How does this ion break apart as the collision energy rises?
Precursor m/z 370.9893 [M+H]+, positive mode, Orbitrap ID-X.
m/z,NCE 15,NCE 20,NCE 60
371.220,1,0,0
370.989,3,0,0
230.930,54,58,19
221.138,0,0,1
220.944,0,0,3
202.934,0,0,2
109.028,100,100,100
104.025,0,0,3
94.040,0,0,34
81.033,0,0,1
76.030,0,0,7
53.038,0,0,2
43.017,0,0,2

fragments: 230.930 C7H4IO+, 109.028 C6H5O2+
formula: C13H11IN2O3
smiles: Cc1occc1C(=O)NNC(=O)c1ccccc1I
name: N'-(2-iodobenzoyl)-2-methyl-3-furohydrazide
